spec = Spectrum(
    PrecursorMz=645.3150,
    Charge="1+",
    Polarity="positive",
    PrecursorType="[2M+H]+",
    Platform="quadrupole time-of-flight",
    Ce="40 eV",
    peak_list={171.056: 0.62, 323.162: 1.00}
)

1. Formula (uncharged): C17H18N6O
2. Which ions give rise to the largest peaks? 323.162 C17H19N6O+; 171.056 C10H7N2O+
3. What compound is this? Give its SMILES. CCc1nnc2n1CCN(C(=O)c1ccccc1-n1cccn1)C2
4. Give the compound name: 1-(2-{3-ethyl-5H,6H,7H,8H-[1,2,4]triazolo[4,3-a]pyrazine-7-carbonyl}phenyl)-1H-pyrazole
